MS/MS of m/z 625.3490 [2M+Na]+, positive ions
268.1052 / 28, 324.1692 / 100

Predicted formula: C17H23N3O2
Ion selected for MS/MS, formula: C34H46N6NaO4+
How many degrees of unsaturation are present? 8
Chemical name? 4-(tert-butoxy)-N-methyl-N-[(1-methyl-1H-imidazol-2-yl)methyl]benzamide
What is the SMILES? CN(Cc1nccn1C)C(=O)c1ccc(OC(C)(C)C)cc1
Which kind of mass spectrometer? Bruker timsTOF Pro 2
Energy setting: stepped 20/40/60 eV
Collision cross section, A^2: 262.9
